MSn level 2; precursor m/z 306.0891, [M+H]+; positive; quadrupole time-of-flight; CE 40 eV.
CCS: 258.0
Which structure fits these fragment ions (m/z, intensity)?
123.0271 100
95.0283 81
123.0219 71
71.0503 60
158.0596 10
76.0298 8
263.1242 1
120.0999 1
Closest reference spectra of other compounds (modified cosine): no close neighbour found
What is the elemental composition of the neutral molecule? C14H12FN3O4
What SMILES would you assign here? c1(F)cccc(-c2nc(C(=O)NC3CC(C(=O)O)C3)no2)c1
